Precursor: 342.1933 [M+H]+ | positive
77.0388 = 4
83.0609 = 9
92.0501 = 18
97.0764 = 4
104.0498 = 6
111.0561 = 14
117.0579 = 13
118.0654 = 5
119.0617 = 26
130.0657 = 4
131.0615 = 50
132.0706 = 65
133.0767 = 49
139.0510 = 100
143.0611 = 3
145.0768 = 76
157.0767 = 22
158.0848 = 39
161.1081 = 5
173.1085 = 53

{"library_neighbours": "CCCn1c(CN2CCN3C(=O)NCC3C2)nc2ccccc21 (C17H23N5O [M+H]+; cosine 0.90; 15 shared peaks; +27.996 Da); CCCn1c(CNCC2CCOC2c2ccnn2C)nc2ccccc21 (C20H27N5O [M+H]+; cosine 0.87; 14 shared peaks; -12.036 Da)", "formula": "C18H23N5O2", "groups": "lactam; tertiary amine; benzene ring; piperazine; imidazole", "smiles": "CCCn1c(CN2CCN3C(=O)C(=O)NCC3C2)nc2ccccc21", "instrument": "Bruker timsTOF Pro 2", "collision_energy": "60 eV", "ccs": "177.6"}
